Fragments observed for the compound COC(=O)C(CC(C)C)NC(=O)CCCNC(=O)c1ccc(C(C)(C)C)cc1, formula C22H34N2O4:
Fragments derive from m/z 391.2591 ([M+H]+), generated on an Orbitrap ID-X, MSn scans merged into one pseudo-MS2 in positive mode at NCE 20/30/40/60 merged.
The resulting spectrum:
91.054 (Intensität 0.39)
105.070 (Intensität 0.85)
115.054 (Intensität 0.29)
117.070 (Intensität 0.63)
118.078 (Intensität 0.40)
153.139 (Intensität 0.47)
161.096 (Intensität 1.00)
213.160 (Intensität 0.69)
